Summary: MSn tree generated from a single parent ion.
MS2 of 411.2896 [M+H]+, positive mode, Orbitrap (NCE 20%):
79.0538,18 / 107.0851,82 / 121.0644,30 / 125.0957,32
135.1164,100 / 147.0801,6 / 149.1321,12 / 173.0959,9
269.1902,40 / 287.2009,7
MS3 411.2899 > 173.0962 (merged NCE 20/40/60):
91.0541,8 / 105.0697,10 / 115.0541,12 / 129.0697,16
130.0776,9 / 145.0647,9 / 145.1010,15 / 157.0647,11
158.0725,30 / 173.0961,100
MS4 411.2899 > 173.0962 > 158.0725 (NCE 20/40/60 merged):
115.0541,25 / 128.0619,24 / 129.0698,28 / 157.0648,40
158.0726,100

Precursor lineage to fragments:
C27H39O3+ -(C15H26O2)-> C12H13O+ -(CH3)-> C11H10O+
Molecular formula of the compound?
C27H38O3
Assigned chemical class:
Steroid esters
Write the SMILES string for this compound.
CC12C=CC(=O)C=C1CCC1C2CCC2(C)C(OC(=O)CCC3CCCC3)CCC12
Name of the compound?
Boldenone Cypionate
